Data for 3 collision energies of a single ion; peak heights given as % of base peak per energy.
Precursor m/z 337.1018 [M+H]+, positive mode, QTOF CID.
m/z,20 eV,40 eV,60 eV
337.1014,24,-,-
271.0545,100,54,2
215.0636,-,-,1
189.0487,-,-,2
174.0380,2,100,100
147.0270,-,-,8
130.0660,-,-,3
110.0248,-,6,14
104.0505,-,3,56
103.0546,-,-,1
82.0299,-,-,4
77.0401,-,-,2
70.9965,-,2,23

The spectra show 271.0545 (C14H11N2O2S+) as the strongest signal at low energy, with 174.0380 (C10H8NS+) taking its place at high energy.
Fragment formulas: 271.0545 C14H11N2O2S+, 174.0380 C10H8NS+, 110.0248 C5H4NO2+, 104.0505 C7H6N+
Candidate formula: C19H16N2O2S
Output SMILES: O=C1C2C3C=CC(C3)C2C(=O)N1Cc1csc(-c2ccccc2)n1
